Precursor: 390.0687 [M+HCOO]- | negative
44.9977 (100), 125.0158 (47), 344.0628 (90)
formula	C17H16ClN3OS
smiles	Cn1nc(-c2cccs2)cc1CNC(=O)Cc1ccccc1Cl
instrument	Orbitrap ID-X
collision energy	stepped or merged NCE 15/20/60
